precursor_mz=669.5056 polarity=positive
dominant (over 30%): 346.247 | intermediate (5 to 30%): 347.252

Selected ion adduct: [2M+Na]+
Predicted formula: C18H33N3O2
Which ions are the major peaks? 346.247 C18H33N3NaO2+
Which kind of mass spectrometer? Bruker timsTOF Pro 2
Energy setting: 40 eV
CCS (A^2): 269.4
